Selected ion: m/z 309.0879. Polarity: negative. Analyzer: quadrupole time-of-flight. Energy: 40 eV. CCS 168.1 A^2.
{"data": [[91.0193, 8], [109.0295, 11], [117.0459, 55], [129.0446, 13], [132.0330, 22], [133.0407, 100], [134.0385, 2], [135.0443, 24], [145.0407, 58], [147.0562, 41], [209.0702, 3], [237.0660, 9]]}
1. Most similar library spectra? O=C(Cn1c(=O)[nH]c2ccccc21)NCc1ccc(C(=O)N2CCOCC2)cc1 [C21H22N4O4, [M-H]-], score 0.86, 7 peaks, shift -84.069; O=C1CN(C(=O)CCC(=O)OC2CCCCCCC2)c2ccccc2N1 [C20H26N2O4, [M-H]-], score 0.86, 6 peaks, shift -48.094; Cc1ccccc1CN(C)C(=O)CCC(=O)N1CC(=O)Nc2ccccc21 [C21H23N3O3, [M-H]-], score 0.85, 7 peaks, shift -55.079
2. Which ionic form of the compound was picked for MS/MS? [M-H]-
3. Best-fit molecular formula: C17H14N2O4
4. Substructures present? amide, lactam, benzene ring
5. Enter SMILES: O=C1CN(C(=O)c2cccc3c2OCCO3)c2ccccc2N1
